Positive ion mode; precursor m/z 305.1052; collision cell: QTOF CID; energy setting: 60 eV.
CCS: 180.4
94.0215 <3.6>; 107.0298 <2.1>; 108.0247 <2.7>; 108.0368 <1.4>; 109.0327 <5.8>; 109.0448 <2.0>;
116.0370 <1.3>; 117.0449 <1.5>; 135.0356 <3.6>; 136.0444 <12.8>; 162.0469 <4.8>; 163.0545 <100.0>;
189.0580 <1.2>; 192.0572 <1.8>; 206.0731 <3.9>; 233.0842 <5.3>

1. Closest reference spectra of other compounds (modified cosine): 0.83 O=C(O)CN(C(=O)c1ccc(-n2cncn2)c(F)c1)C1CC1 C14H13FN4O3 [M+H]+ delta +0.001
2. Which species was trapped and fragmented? [M+H]+
3. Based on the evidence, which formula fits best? C14H13FN4O3
4. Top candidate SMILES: O=C(NC1CC(C(=O)O)C1)c1ccc(-n2cncn2)c(F)c1
